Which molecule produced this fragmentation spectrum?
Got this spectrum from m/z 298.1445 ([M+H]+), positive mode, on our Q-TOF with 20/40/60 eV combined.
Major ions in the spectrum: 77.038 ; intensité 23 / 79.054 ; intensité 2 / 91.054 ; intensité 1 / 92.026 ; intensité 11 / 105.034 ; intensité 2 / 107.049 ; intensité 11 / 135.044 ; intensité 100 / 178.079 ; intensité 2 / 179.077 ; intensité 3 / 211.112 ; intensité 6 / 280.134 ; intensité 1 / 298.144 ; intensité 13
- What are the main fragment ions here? 135.044 C8H7O2+; 107.049 C7H7O+; 77.038 C6H5+
- Which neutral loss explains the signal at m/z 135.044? C10H13NO
- Which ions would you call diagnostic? 135.044 = methylenedioxybenzyl or methoxybenzoyl, 77.038 = phenyl
- Determine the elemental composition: C18H19NO3
- Which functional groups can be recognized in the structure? amide, methoxy, benzene ring, morpholine
- Structural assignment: COc1ccc(C(=O)N2CCOC(c3ccccc3)C2)cc1
